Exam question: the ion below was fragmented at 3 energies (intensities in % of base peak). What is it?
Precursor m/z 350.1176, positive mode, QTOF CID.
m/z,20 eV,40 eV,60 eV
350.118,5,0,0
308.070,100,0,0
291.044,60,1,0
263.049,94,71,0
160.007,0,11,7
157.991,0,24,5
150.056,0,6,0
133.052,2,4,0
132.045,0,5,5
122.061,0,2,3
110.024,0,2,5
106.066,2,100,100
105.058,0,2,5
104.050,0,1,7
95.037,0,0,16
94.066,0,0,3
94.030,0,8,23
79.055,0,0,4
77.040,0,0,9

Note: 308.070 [C13H14N3O4S+] is the top peak at low CE, replaced by 106.066 [C7H8N+] once the energy is high.
ADDUCT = [M+H]+
FORMULA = C16H19N3O4S
SMILES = CC(C)Oc1ccc(S(=O)(=O)Nc2ccc(CC(N)=O)cc2)cn1
